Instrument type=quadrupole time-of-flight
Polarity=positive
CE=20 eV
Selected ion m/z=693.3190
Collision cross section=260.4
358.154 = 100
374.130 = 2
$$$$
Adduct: [2M+Na]+
Formula: C17H22FN3O3
